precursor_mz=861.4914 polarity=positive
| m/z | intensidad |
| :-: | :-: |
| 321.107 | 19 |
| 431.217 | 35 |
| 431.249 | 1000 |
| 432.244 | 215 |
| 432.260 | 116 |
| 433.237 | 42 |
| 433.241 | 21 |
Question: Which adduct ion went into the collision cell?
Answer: [2M+H]+
Question: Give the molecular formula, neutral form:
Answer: C23H34N4O2S
Question: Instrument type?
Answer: Bruker timsTOF Pro 2
Question: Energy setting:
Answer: 20 eV
